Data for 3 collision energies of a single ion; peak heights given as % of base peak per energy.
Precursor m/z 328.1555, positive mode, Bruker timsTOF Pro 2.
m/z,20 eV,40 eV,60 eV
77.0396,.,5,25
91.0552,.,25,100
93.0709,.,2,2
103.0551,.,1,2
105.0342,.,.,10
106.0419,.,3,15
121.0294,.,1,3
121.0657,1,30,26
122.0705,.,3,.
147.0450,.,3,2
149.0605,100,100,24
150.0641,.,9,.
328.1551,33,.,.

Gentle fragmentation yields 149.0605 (C9H9O2+) as the main ion, while stronger fragmentation makes 91.0552 (C7H7+) the main ion.
{"adduct": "[M+H]+", "fragments": "149.0605 C9H9O2+, 121.0657 C8H9O+, 106.0419 C7H6O+, 105.0342 C7H5O+, 91.0552 C7H7+, 77.0396 C6H5+", "formula": "C19H21NO4", "smiles": "COc1cc(C(=O)N(C)CC2COc3ccccc3O2)ccc1C"}
